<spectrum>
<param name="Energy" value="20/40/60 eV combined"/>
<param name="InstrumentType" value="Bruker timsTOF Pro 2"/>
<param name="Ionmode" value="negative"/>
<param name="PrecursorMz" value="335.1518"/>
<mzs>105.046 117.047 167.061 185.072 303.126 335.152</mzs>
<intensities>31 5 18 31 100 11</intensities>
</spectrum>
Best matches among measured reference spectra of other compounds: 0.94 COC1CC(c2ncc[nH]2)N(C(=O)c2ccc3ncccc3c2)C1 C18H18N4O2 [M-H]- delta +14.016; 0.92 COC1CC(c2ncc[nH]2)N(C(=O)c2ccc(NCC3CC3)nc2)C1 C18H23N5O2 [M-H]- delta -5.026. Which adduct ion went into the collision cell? [M-H]-. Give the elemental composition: C19H20N4O2. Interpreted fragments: 303.126 C18H15N4O-; 185.072 C11H9N2O-; 167.061 C11H7N2-; 117.047 C7H5N2-; 105.046 C6H5N2-. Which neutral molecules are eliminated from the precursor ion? CH4O (methanol) to 303.126. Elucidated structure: COC1CC(c2ncc[nH]2)N(C(=O)c2ccc3nccc(C)c3c2)C1.
